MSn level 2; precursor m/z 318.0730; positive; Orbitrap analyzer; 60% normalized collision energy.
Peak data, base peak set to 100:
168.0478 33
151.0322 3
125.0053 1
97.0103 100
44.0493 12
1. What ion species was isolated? [M+H]+
2. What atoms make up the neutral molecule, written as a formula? C15H15N3OS2
3. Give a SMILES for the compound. O=C(Cc1cccs1)NCCn1ccc(-c2ccsc2)n1
